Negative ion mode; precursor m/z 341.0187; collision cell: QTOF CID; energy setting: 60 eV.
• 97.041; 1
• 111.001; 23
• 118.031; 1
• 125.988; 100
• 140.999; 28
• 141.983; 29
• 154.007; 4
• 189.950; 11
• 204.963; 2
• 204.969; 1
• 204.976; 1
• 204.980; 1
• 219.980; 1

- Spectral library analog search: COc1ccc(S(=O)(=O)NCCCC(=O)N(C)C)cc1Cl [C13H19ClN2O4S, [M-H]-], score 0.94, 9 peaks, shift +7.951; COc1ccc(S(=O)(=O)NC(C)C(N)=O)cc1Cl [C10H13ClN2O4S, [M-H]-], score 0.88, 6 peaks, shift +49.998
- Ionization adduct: [M-H]-
- Write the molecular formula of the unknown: C11H13ClF2N2O4S
- Give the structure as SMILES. COc1ccc(S(=O)(=O)NCC(=O)NCC(F)F)cc1Cl
